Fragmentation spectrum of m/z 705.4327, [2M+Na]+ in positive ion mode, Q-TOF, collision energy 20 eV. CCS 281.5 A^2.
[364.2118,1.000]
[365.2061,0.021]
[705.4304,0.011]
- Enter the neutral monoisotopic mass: 341.2216
- Neutral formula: C19H27N5O
